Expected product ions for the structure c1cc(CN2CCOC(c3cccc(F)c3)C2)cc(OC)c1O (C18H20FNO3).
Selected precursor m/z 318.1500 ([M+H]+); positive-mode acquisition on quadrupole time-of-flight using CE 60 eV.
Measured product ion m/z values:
<ms2>
  <peak productMz="77.0399" rel_int="4"/>
  <peak productMz="91.0549" rel_int="4"/>
  <peak productMz="94.0420" rel_int="68"/>
  <peak productMz="109.0454" rel_int="2" label="C7H6F+"/>
  <peak productMz="122.0368" rel_int="91" label="C7H6O2+"/>
  <peak productMz="137.0604" rel_int="100"/>
</ms2>
Collision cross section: 179.2
